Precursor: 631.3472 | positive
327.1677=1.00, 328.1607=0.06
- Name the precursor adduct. [2M+Na]+
- Neutral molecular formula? C17H24N2O3
- Which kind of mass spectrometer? Bruker timsTOF Pro 2
- Energy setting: 60 eV
- Collision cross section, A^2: 269.4
